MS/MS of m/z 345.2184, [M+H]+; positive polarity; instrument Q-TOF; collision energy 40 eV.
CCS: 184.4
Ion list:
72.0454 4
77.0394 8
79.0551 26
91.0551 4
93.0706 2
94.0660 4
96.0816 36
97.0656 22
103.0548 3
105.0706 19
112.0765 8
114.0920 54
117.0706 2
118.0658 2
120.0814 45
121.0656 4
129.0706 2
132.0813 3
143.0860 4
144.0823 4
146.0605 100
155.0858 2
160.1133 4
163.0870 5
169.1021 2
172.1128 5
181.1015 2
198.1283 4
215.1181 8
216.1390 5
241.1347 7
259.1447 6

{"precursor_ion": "C20H29N2O3+", "diagnostic_ions": "77.0394 = phenyl", "formula": "C20H28N2O3", "rdbe": "8", "smiles": "O=C(NCc1cccc(COC2CCCC2)c1)NC1CC2CCC1O2", "name": "1-({3-[(cyclopentyloxy)methyl]phenyl}methyl)-3-{7-oxabicyclo[2.2.1]heptan-2-yl}urea"}
